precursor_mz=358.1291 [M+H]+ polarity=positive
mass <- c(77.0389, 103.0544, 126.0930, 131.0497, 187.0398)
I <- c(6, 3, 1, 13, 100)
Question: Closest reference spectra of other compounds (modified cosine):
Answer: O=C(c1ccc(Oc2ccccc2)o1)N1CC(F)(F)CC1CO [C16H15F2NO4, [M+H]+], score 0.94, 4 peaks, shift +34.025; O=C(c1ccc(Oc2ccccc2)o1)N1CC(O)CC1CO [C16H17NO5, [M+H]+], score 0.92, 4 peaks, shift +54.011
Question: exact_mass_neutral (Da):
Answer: 357.1212
Question: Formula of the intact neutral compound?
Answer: C19H19NO6
Question: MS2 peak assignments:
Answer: 187.0398 C11H7O3+; 131.0497 C9H7O+; 77.0389 C6H5+
Question: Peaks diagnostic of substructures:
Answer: 77.0389 = phenyl
Question: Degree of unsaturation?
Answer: 11
Question: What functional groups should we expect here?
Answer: carboxylic acid; amide; benzene ring; pyrrolidine; furan
Question: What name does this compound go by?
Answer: (3aS,7aS)-2-(5-phenoxyfuran-2-carbonyl)-octahydropyrano[3,4-c]pyrrole-7a-carboxylic acid
Question: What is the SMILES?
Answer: O=C(c1ccc(Oc2ccccc2)o1)N1CC2COCCC2(C(=O)O)C1
Question: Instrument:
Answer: Bruker timsTOF Pro 2
Question: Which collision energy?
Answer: 40 eV
Question: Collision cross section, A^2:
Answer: 186.6
